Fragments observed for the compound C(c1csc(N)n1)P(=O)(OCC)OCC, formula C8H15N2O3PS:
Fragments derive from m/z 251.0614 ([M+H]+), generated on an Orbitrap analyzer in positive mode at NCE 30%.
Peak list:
- HIGH: 194.999 [C4H8N2O3PS+], 176.988 [C4H6N2O2PS+], 223.030 [C6H12N2O3PS+]
- MID: 115.032 [C4H7N2S+], 113.017 [C4H5N2S+], 251.062 [C8H16N2O3PS+]
- LOW: 205.020 [C6H10N2O2PS+]
